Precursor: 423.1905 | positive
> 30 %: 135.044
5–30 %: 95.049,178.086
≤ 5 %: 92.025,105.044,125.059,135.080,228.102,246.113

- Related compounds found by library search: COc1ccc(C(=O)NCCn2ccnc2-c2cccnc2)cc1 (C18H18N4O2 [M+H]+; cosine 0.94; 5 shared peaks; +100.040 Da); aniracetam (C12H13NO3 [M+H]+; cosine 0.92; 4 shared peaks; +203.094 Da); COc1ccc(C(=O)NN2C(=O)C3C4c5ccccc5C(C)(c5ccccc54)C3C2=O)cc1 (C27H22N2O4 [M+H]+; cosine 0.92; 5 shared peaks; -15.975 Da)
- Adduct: [M+H]+
- Which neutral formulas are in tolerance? C18H27N6O4P (+0.2 ppm), C24H26N2O5 (-2.2 ppm), C17H31N2O8P (+3.4 ppm), C15H33F2N2O5PS (+3.9 ppm); 76 CHNOPSFCl formulas within 5 ppm
- Deduce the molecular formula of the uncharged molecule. C24H26N2O5
- Which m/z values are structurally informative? 135.044 = methylenedioxybenzyl or methoxybenzoyl
- Notes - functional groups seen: amide, methoxy, benzene ring
- Enter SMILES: COc1ccc(C(=O)N2CCn3cccc3C2c2cc(OC)c(OC)c(OC)c2)cc1
- MS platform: Orbitrap ID-X
- CE: NCE 60%
